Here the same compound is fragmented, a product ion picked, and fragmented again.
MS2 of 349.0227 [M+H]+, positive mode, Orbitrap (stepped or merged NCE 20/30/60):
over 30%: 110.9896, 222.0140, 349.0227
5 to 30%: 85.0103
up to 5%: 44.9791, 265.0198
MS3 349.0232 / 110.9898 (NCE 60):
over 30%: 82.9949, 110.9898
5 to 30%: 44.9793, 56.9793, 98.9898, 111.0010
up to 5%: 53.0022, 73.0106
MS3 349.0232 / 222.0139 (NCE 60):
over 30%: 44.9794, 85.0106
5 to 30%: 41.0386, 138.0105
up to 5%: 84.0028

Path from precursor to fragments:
C16H14ClN2OS2+, minus C11H11ClN2S gives C5H3OS+
C16H14ClN2OS2+, minus C5H5NOS gives C11H9ClNS+
formula	C16H13ClN2OS2
smiles	O=C(NCCc1csc(-c2ccc(Cl)cc2)n1)c1cccs1
name	N-{2-[2-(4-chlorophenyl)-1,3-thiazol-4-yl]ethyl}thiophene-2-carboxamide
